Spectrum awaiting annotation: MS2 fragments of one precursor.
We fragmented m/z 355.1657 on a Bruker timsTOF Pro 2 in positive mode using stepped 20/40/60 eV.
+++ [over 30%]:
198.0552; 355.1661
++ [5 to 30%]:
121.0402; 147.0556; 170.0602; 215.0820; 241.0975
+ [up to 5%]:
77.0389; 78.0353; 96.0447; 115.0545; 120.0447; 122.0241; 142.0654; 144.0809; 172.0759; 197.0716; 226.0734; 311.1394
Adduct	[M+H]+
Formula	C20H22N2O4
Smiles	O=C(NC1CC(O)C12CCOCC2)c1cnccc1Oc1ccccc1
